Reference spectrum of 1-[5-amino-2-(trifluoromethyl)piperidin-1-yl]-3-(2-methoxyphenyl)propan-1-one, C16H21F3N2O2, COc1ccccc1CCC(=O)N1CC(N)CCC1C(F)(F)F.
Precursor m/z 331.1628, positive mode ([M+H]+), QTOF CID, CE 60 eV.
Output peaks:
91.055 999 C7H7+
152.069 281 C6H9F3N+
121.065 188 C8H9O+
105.070 102 C8H9+
93.070 65 C7H9+
77.039 59
103.055 53
135.081 47 C9H11O+
79.055 42
132.062 36 C6H8F2N+
124.037 32 C4H5F3N+
120.057 22 C8H8O+
Ion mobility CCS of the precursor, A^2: 171.4
